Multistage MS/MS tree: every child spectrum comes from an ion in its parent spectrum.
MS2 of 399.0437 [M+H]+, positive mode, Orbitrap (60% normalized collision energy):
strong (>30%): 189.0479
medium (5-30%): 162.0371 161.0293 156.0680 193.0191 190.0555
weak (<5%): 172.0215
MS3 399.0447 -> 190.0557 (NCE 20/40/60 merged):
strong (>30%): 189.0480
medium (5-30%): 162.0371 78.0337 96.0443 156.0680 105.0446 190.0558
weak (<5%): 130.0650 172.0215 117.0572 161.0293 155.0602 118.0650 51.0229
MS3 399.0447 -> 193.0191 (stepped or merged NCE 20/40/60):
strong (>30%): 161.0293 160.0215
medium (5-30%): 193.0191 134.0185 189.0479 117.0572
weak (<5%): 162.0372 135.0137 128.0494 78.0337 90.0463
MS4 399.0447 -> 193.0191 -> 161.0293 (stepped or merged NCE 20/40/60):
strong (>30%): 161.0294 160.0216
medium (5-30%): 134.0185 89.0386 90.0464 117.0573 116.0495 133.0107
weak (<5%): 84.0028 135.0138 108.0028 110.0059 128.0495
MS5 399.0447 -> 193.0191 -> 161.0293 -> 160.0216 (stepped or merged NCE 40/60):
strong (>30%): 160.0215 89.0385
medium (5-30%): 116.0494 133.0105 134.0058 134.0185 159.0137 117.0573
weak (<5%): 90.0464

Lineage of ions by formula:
C17H14F3N2O2S2+ -(C7H4F3O2S)-> C10H10N2S+
1. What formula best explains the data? C17H13F3N2O2S2
2. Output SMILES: O=S(=O)(NCc1ccnc(-c2ccsc2)c1)c1ccccc1C(F)(F)F
